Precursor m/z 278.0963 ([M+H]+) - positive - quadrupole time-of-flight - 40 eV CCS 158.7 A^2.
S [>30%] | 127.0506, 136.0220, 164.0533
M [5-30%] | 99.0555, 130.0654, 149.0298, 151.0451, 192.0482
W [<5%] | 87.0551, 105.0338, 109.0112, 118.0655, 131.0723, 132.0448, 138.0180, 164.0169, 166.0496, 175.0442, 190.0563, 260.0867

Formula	C13H15N3O2S
Smiles	O=C(CN1CCSc2ccccc21)N1CCNC1=O
Name	1-[2-(3,4-dihydro-2H-1,4-benzothiazin-4-yl)acetyl]imidazolidin-2-one
